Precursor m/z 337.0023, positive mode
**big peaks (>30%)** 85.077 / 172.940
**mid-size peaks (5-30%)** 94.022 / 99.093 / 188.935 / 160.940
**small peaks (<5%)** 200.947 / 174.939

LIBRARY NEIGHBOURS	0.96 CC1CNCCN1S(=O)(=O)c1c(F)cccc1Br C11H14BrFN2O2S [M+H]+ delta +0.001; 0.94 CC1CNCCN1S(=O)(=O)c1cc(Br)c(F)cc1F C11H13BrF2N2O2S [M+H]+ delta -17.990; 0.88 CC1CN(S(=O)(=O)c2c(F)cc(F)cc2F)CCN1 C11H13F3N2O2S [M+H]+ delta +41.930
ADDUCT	[M+H]+
NEUTRAL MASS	335.9943
FORMULA	C11H14BrFN2O2S
SMILES	CC1CNCCN1S(=O)(=O)c1ccc(F)cc1Br
INSTRUMENT	Bruker timsTOF Pro 2
COLLISION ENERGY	60 eV
CCS	160.3
